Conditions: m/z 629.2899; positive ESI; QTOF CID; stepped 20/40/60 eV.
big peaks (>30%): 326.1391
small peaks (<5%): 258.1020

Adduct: [2M+Na]+
Neutral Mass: 303.1495
Formula: C15H18FN5O
Fragments: 326.1391 C15H18FN5NaO+
